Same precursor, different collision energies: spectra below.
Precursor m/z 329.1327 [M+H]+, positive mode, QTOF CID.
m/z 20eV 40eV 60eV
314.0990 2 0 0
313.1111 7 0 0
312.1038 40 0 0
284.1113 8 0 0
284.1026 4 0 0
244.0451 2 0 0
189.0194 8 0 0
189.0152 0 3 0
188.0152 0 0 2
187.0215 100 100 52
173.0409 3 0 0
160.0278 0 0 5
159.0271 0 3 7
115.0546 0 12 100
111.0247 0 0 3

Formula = C18H20N2O2S
Smiles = c1ccccc1-c1csc(C(=O)N(CC(N)=O)C2CCCC2)c1
